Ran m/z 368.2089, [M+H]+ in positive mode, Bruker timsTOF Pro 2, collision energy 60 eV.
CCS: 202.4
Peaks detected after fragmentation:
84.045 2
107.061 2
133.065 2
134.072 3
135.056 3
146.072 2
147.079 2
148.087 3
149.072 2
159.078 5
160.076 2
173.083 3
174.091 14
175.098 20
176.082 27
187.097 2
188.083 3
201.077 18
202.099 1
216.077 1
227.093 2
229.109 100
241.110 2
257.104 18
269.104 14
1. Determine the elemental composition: C20H25N5O2
2. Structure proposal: C1CCCCC1N1CC(C(=O)Nc2ccc(-c3nncn3C)cc2)CC1=O
3. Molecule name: 1-cyclohexyl-N-[4-(4-methyl-4H-1,2,4-triazol-3-yl)phenyl]-5-oxopyrrolidine-3-carboxamide
